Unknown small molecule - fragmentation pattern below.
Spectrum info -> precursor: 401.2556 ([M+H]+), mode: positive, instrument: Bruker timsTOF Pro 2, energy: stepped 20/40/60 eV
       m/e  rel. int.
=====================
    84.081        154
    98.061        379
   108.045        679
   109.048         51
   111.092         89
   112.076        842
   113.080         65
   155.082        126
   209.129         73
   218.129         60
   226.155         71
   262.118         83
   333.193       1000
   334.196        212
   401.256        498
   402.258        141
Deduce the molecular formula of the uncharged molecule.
C22H32N4O3
Structure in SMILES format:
O=C(NCc1ccc(OC2CCCC2)nc1)C1CCN(C(=O)N2CCCC2)CC1
